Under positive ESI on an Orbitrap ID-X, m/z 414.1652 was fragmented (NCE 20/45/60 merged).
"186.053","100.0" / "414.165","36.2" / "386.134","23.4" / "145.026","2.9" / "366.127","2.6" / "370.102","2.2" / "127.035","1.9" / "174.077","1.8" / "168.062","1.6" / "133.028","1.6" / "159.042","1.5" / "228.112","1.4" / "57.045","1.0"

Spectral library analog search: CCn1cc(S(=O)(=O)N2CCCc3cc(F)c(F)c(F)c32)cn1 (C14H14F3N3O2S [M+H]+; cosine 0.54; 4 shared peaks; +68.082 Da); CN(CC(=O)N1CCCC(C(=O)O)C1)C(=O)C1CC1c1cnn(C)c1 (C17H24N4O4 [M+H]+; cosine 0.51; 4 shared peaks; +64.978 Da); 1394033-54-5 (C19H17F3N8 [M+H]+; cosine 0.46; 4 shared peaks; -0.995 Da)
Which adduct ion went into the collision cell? [M+H]+
State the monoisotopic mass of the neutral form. 413.1576
Molecular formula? C20H18F3N7
Write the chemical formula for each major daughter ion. 386.134 C18H15F3N7+
Molecular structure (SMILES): Cn1ncc(-c2nn(C)c3ncnc(N4CCC4)c23)c1-c1ccc(C(F)(F)F)cc1
